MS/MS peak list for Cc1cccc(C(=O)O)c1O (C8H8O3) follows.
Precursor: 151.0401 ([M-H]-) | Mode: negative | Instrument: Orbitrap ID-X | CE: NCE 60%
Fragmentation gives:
Large (above 30% of base peak): 106.0420 [C7H6O-] 107.0497 [C7H7O-]
Small (below 5%): 138.0318 [C7H6O3-]
